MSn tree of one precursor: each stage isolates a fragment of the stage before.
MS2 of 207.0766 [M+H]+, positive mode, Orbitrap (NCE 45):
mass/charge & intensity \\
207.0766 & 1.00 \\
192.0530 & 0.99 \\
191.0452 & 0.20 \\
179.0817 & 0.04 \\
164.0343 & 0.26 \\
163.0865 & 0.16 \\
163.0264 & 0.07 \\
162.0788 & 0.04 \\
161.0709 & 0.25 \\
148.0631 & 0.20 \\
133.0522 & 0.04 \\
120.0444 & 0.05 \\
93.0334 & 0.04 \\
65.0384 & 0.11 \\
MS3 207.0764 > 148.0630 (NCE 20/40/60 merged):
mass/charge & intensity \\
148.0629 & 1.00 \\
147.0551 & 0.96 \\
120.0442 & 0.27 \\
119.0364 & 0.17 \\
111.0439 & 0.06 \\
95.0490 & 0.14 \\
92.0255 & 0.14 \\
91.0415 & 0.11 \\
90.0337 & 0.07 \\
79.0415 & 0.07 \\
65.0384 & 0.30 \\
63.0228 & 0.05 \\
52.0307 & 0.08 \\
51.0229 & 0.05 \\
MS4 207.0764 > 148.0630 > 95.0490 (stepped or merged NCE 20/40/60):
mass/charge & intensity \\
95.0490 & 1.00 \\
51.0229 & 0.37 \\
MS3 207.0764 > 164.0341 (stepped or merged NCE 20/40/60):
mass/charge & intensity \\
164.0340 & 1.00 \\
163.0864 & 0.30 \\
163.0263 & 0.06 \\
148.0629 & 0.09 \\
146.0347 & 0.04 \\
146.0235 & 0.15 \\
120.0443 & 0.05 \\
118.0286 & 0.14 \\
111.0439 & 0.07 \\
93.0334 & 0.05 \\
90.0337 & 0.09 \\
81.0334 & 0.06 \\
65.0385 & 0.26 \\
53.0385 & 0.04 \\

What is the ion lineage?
C10H11N2O3+ -(C2H3O2)-> C8H8N2O+
C10H11N2O3+ -(C2H5N)-> C8H6NO3+
Proposed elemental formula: C10H10N2O3. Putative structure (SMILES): CN(C)c1nc2cc(C(=O)O)ccc2o1.
